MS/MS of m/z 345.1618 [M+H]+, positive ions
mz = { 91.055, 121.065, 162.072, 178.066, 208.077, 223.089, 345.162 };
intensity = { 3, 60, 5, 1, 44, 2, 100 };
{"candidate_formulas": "C19H21FN2O3 (+2.6 ppm), C13H23F3N2O5 (-4.0 ppm), C12H24N8S2 (-5.8 ppm), C16H22F6O (-8.6 ppm); 63 CHNOPSFCl formulas within 10 ppm", "formula": "C19H21FN2O3", "fragments": "208.077 C11H11FNO2+, 162.072 C10H9FN+, 91.055 C7H7+", "groups": "amide, methoxy, aniline nitrogen, benzene ring, morpholine, aryl fluoride", "smiles": "COc1ccccc1CNC(=O)c1cc(F)ccc1N1CCOCC1", "instrument": "Bruker timsTOF Pro 2", "collision_energy": "20 eV", "ccs": "180.7"}
